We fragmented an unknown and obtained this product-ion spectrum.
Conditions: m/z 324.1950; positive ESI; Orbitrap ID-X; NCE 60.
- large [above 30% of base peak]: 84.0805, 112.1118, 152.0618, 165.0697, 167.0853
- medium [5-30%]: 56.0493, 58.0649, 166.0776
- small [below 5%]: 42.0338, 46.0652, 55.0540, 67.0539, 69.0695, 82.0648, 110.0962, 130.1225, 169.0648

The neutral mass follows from [M+H]+ as 324.1950 - 1.0073 = 323.1877 Da.
12 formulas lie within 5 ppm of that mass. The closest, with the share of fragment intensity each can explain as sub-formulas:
C11H23F2N7O2 -1.3 ppm, 75%
C21H25NO2 -2.5 ppm, 100%
C12H27FN5O2P -2.8 ppm, 86%
The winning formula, C21H25NO2, shows a -2.5 ppm deviation and RDBE 10.
Assign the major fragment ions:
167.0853 C13H11+, loss of C8H15NO2
166.0776 C13H10+, loss of C8H16NO2
165.0697 C13H9+, loss of C8H17NO2
112.1118 C7H14N+, loss of C14H12O2
84.0805 C5H10N+, loss of C16H16O2; tetrahydropyridinium (piperidine type)
Portions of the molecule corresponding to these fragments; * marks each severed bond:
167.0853 *C(c1ccccc1)c1ccccc1
166.0776 *C(c1ccccc1)c1ccccc1
165.0697 *C(c1ccccc1)c1ccccc1
112.1118 *C1CCCN(CC)C1
Verdict: piperidolate, formula C21H25NO2, SMILES C1(OC(=O)C(c2ccccc2)c2ccccc2)CCCN(CC)C1.
Other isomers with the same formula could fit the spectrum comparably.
